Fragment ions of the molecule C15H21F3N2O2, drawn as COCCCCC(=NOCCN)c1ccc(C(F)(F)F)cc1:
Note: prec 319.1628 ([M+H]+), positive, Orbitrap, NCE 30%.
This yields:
Dominant, over 30%	71.0491 [C4H7O+]
Intermediate, 5 to 30%	45.0336 [C2H5O+] 87.0805 [C5H11O+] 200.0681 [C10H9F3N+]
Minor, up to 5%	41.0387 [C3H5+] 55.0543 [C4H7+] 57.0700 [C4H9+] 62.0601 [C2H8NO+] 226.0839 [C12H11F3N+] 228.0994 [C12H13F3N+] 244.0942 [C12H13F3NO+]
